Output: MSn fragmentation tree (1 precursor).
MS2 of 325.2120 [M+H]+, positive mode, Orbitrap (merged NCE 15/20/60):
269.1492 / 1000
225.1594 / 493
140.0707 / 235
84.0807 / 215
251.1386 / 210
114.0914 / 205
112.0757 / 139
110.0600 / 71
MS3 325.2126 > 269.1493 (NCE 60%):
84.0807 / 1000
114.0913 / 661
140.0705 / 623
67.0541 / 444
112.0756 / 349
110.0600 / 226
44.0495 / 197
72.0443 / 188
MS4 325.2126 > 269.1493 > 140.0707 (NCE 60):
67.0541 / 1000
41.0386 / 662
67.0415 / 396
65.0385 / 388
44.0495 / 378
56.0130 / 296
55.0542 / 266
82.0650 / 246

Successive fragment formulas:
C17H29N2O4+ -(C4H8)-> C13H21N2O4+ -(C6H11NO2)-> C7H10NO2+
{"formula": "C17H28N2O4", "smiles": "CC(C)(C)OC(=O)N1CCCC(C(=O)N2CC3COCC3C2)C1"}
